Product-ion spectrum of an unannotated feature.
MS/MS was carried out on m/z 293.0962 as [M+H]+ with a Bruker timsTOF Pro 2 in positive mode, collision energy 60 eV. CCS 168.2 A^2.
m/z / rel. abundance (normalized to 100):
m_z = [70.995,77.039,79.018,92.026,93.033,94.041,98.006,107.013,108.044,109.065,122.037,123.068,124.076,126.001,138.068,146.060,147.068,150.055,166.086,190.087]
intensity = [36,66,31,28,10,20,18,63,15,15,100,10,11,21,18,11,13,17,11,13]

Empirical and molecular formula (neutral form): C14H16N2O3S. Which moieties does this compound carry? amide, methoxy, benzene ring, thiazole. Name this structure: N-(3,5-dimethoxyphenyl)-N,4-dimethyl-1,3-thiazole-5-carboxamide. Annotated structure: COc1cc(OC)cc(N(C)C(=O)c2scnc2C)c1.
